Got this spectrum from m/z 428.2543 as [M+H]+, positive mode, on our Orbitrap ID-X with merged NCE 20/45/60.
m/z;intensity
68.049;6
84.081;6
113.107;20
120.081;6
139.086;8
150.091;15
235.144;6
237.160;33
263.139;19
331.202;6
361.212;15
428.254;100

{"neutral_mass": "427.2471", "formula": "C24H33N3O4", "fragments": "361.212 C20H29N2O4+, 331.202 C19H27N2O3+, 263.139 C14H19N2O3+, 237.160 C13H21N2O2+, 150.091 C9H12NO+, 139.086 C7H11N2O+, 120.081 C8H10N+, 113.107 C6H13N2+", "groups": "amide, methoxy, tertiary amine, benzene ring, piperazine", "smiles": "COc1ccccc1OCCN1CCN(C(=O)CC2(n3cccc3)CCOCC2)CC1", "name": "EiM08-39186"}
